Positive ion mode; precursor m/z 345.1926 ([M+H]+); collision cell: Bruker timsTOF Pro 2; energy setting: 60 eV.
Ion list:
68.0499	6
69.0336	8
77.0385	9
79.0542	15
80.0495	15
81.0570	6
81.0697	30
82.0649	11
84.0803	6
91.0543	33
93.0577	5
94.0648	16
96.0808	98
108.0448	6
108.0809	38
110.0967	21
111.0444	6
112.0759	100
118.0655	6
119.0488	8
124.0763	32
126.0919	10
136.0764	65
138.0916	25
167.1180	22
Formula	C18H24N4O3
Smiles	CNC(=O)CC1(O)CCCN(Cc2nc(Cc3ccccc3)no2)C1
